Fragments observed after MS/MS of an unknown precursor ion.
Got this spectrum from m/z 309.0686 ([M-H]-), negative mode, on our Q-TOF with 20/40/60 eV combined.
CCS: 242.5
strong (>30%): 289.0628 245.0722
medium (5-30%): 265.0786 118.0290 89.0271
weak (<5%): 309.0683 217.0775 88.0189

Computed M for [M-H]-: 309.0686 + 1.0073 = 310.0759
The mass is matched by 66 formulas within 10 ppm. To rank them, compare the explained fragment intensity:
C17H11FN2O3 +1.6 ppm, 100%
C14H12F2N2O4 -2.1 ppm, 100%
C11H13F3N2O5 -5.7 ppm, 100%
Equal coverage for C17H11FN2O3 and C14H12F2N2O4 in the MS/MS; the formula we report is C17H11FN2O3 (+1.6 ppm, RDBE 13).
My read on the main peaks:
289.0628 C17H9N2O3-, loss of hydrogen fluoride (FH)
265.0786 C16H10FN2O-, loss of carbon dioxide (CO2)
245.0722 C16H9N2O-, loss of CHFO2
118.0290 C7H4NO-, loss of C10H6FNO2
89.0271 C6H3N-, loss of C11H7FNO3
Suggested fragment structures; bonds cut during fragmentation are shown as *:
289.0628 *c1ccc(C(=O)O)cc1NC(=O)c1ccc2ncccc2c1
265.0786 *c1ccc(F)c(NC(=O)c2ccc3ncccc3c2)c1
245.0722 *c1ccc(*)c(NC(=O)c2ccc3ncccc3c2)c1
Candidate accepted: O=C(O)c1ccc(F)c(NC(=O)c2ccc3ncccc3c2)c1, C17H11FN2O3.
